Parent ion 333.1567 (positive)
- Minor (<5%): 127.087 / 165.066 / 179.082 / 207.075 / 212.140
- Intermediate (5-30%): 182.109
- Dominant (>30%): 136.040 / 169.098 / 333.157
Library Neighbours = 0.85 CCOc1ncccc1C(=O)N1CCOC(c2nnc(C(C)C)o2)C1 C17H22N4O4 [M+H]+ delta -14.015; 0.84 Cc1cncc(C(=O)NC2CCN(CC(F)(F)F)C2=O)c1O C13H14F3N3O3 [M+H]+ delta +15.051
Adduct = [M+H]+
Neutral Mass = 332.1485
Formula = C16H20N4O4
Precursor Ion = C16H21N4O4+
Rdbe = 9
Smiles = COc1ncccc1C(=O)N1CCOC(c2nnc(C(C)C)o2)C1
Instrument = Bruker timsTOF Pro 2
Collision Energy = 20 eV
Ccs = 175.9
